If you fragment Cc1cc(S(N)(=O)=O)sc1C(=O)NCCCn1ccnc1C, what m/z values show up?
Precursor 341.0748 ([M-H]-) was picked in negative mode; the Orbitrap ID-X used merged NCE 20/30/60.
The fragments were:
m/z,RA,assignment
341.073,20,
216.989,5,
175.984,100,C5H6NO2S2-
170.028,4,
144.056,4,
117.046,6,
103.981,8,
92.050,5,C6H6N-
79.981,4,H2NO2S-
78.035,8,C5H4N-
77.966,5,NO2S-
70.996,18,
